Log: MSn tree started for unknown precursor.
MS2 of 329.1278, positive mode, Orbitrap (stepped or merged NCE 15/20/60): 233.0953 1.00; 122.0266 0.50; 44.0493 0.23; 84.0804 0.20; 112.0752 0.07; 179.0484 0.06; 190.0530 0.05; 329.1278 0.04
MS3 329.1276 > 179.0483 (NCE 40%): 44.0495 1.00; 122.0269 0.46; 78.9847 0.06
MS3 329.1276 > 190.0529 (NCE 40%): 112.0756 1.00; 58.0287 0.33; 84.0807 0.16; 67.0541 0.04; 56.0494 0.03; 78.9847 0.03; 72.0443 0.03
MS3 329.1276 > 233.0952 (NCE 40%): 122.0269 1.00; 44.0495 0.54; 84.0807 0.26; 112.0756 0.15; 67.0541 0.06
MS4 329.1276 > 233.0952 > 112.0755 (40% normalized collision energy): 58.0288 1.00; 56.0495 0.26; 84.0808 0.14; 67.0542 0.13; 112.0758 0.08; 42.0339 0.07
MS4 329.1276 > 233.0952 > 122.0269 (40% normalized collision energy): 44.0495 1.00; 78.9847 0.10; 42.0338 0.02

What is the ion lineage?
C13H21N4O4S+ -(C8H10N2O)-> C5H11N2O3S+
C13H21N4O4S+ -(C6H9N3O)-> C7H12NO3S+
C13H21N4O4S+ -(C4H4N2O)-> C9H17N2O3S+ -(C3H7NO2S)-> C6H10NO+
C13H21N4O4S+ -(C4H4N2O)-> C9H17N2O3S+ -(C6H9NO)-> C3H8NO2S+
Q: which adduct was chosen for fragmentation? [M+H]+
What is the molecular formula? C13H20N4O4S
Compound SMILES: CN(CC(=O)N1CCCC(Oc2cccnn2)C1)S(C)(=O)=O
